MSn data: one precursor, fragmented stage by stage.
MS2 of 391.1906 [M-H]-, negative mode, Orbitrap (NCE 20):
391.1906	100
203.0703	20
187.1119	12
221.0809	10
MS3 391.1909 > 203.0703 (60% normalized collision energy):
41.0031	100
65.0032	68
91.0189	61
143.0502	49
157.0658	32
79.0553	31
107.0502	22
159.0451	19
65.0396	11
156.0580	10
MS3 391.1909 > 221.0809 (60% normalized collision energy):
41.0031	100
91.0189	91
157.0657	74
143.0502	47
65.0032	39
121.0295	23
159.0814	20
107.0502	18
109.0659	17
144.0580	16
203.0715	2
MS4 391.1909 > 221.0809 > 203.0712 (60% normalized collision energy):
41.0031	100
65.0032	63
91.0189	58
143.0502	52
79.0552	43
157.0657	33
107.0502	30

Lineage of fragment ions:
C25H27O4- -(C13H16O)-> C12H11O3-
{"formula": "C25H28O4", "class": "Phenylpropanoids and polyketides > Flavonoids", "smiles": "CC(C)=CCc1cc(C2CC(=O)c3ccc(O)c(CC=C(C)C)c3O2)ccc1O", "name": "Glabrol", "reported_from": "Glycyrrhiza glabra, Sophora jaubertii, Sophora alopecuroides, Glycyrrhiza inflata and 5 more"}
